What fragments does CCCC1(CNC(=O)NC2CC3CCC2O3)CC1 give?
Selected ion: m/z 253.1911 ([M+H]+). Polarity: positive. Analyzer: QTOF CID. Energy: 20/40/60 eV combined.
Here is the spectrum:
67.054: 2 | 70.066: 2 | 72.045: 2 | 77.039: 12 | 79.054: 23 | 96.081: 12 | 97.065: 17 | 114.092: 100 | 114.128: 15 | 253.192: 52
CCS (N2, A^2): 159.6
